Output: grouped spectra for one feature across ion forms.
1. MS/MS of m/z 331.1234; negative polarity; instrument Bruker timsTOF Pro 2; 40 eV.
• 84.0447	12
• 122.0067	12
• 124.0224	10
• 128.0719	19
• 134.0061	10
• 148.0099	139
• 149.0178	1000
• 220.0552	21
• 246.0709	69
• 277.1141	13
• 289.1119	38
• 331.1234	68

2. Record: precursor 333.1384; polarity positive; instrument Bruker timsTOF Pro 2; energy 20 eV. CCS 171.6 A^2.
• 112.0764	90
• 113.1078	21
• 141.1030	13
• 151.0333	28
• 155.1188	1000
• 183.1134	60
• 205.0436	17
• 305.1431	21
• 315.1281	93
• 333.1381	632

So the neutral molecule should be 332.1307 from 331.1234 as [M-H]-, 332.1311 from 333.1384 as [M+H]+.
- Molecular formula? C16H20N4O2S
- Which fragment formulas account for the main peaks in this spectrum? from the [M-H]- precursor, 289.1119 C14H17N4OS-; 246.0709 C12H12N3OS-; 149.0178 C7H5N2S-; 148.0099 C7H4N2S-
- Proposed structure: CC(C(=O)Nc1nc2ccccc2s1)N1CCC(=O)N(C)CC1
- What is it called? N-(1,3-benzothiazol-2-yl)-2-(4-methyl-5-oxo-1,4-diazepan-1-yl)propanamide
